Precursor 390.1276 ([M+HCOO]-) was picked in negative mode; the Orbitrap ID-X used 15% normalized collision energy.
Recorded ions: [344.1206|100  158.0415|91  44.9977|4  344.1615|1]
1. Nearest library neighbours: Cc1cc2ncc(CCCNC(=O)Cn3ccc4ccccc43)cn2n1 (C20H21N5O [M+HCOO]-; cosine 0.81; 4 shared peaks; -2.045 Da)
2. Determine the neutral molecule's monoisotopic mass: 345.1289
3. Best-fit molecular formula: C18H17F2N3O2
4. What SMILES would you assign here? CCn1cc(NC(=O)Nc2ccc(OC(F)F)cc2)c2ccccc21
